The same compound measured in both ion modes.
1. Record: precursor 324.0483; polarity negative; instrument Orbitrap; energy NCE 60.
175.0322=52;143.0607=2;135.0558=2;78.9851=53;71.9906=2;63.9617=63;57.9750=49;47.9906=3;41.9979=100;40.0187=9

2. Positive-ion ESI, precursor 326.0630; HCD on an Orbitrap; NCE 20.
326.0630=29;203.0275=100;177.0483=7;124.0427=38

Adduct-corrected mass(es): 325.0556 from 324.0483 as [M-H]-, 325.0557 from 326.0630 as [M+H]+.
1. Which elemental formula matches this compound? C13H15N3O3S2
2. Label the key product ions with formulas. from the [M-H]- precursor, 41.9979 CNO-; 40.0187 C2H2N-
3. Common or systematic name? 3-(2-methanesulfonylethyl)-1-(3-phenyl-1,2-thiazol-5-yl)urea
4. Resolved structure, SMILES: CS(=O)(=O)CCNC(=O)Nc1cc(-c2ccccc2)ns1
